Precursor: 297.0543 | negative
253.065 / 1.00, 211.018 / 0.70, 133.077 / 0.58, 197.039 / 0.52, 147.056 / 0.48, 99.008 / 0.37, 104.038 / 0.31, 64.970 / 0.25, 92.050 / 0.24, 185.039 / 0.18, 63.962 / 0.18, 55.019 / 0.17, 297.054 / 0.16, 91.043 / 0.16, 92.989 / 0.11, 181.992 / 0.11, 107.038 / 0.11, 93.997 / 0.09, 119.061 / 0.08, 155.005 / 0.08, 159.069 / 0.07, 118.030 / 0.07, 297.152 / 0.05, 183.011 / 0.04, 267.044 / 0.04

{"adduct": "[M-H]-", "neutral_mass": "298.0623", "formula": "C12H14N2O5S", "neutral_losses": "CO2 (carbon dioxide) to 253.065", "groups": "carboxylic acid; lactam; sulfonamide; benzene ring", "smiles": "CNS(=O)(=O)c1ccc(N2CC(C(=O)O)CC2=O)cc1", "instrument": "Orbitrap ID-X, MSn scans merged into one pseudo-MS2", "collision_energy": "stepped or merged NCE 20/30/40/60"}
